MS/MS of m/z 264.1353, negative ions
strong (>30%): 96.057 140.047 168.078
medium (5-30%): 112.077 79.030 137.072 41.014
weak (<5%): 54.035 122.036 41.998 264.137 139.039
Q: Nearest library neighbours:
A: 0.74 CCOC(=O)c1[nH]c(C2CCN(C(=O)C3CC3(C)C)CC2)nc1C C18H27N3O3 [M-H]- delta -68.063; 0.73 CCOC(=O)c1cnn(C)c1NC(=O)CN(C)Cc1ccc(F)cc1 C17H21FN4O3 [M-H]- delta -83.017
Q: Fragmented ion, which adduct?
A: [M-H]-
Q: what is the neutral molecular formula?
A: C13H19N3O3
Q: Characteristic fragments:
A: 41.998 = cyanate
Q: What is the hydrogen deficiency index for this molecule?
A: 6
Q: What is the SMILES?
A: c1(C(=O)OCC)[nH]nc(NC(=O)C(C)C2CC2)c1C
Q: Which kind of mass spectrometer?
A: Orbitrap ID-X
Q: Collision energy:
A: 45% (normalized)
